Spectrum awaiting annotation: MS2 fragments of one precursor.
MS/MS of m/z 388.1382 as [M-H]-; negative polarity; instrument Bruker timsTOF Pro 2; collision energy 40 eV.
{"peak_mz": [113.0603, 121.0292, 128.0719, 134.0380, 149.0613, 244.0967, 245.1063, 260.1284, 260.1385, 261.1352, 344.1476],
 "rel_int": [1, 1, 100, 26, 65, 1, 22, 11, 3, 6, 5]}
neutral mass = 389.1450
precursor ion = C18H21F3NO5-
fragments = 245.1063 C14H15NO3-, 149.0613 C9H9O2-, 128.0719 C6H10NO2-
formula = C18H22F3NO5
rdbe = 7
groups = carboxylic acid; amide; methoxy; benzene ring; piperidine; trifluoromethyl
smiles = COc1cc(CCC(=O)N2CCCC(C(=O)O)C2)ccc1OCC(F)(F)F
name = 1-{3-[3-methoxy-4-(2,2,2-trifluoroethoxy)phenyl]propanoyl}piperidine-3-carboxylic acid
